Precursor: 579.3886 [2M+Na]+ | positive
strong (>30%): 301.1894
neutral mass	278.1994
formula	C16H26N2O2
rdbe	5
instrument	Bruker timsTOF Pro 2
collision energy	20/40/60 eV combined
ccs	246.4
